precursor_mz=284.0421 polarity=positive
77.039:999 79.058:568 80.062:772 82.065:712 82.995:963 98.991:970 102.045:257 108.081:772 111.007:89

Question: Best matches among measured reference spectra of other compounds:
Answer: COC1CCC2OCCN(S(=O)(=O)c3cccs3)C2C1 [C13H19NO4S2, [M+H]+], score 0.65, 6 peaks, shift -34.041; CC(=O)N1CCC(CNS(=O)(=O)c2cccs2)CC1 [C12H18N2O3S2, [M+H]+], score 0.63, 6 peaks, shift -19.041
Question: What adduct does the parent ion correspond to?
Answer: [M+H-H2O]+
Question: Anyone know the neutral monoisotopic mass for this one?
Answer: 301.0442
Question: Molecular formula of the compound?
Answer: C12H15NO4S2
Question: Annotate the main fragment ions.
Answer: 108.081 C7H10N+, 102.045 C8H6+, 82.995 C4H3S+, 82.065 C5H8N+, 80.062 C6H8+, 77.039 C6H5+
Question: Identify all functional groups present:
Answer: carboxylic acid, sulfonamide, piperidine, thiophene
Question: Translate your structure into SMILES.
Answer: N1(S(=O)(=O)c2cccs2)CCC2(CC1)CC2C(=O)O
Question: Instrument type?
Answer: Bruker timsTOF Pro 2
Question: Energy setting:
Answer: 60 eV
Question: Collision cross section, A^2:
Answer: 159.6
